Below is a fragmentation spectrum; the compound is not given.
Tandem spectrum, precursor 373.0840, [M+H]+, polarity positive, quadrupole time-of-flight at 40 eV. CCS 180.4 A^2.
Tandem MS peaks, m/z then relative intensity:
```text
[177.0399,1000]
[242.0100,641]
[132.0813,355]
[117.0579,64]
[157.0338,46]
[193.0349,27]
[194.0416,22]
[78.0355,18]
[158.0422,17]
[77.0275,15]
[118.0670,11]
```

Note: [M+H]+ assumed; M = 373.0840 - 1.0073 = 372.0767 Da.
Elemental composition C16H15F3N2O3S (+3.2 ppm, RDBE 9), picked from 161 formulas within 10 ppm.
Main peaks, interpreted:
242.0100 C7H7F3NO3S+, loss of C9H9N
132.0813 C9H10N+, loss of C7H6F3NO3S
Bond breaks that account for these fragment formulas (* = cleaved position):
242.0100 *S(=O)(=O)c1ccc(OCC(F)(F)F)nc1
132.0813 *N1CCc2c(C)cccc21
Identified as Cc1cccc2c1CCN2S(=O)(=O)c1ccc(OCC(F)(F)F)nc1 (molecular formula C16H15F3N2O3S).
